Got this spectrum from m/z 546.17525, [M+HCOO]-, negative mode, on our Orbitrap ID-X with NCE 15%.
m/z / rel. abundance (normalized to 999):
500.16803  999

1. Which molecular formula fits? C28H22F3N5O
2. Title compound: FGFR1/DDR2 inhibitor 1
3. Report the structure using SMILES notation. c1cc(C)c(-c2ccc3c(-c4cnn(C5CC5)c4)n[nH]c3c2)cc1C(=O)Nc1cccc(C(F)(F)F)c1
